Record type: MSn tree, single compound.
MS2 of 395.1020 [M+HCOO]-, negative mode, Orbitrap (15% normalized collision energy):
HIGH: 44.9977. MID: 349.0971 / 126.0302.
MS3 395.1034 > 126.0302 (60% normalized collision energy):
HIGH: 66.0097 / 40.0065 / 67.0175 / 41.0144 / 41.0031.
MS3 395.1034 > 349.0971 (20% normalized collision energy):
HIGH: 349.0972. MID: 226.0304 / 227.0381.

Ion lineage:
C16H19N4O6S- -(CH2O2)-> C15H17N4O4S-
State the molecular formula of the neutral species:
C15H18N4O4S
In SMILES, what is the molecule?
CCOC(=O)c1cc(S(=O)(=O)N2CCn3cnnc3C2)ccc1C
